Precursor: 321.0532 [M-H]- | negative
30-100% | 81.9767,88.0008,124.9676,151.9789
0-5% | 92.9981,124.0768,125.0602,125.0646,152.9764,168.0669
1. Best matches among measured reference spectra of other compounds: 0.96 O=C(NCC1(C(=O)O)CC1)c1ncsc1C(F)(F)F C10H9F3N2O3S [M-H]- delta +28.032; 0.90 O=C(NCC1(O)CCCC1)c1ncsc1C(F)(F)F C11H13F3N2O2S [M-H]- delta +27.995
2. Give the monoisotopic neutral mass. 322.0599
3. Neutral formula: C12H13F3N2O3S
4. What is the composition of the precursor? C12H12F3N2O3S-
5. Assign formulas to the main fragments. 151.9789 C4HF3NS-
6. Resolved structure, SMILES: O=C(NC1CCC(C(=O)O)CC1)c1ncsc1C(F)(F)F
7. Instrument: Bruker timsTOF Pro 2
8. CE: 60 eV
9. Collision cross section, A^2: 169.1
